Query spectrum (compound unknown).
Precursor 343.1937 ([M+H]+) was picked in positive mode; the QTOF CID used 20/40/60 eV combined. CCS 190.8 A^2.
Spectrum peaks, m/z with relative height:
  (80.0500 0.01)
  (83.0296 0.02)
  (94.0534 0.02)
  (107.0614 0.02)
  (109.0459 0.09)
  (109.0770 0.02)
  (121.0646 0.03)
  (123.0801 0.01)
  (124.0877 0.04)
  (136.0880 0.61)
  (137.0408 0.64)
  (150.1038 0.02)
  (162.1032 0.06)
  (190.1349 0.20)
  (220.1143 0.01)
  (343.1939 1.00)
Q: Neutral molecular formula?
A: C19H23FN4O
Q: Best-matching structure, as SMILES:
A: CCc1cc(N2CCC(NC(=O)c3cccc(C)c3F)CC2)ncn1
Q: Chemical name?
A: N-[1-(6-ethylpyrimidin-4-yl)piperidin-4-yl]-2-fluoro-3-methylbenzamide
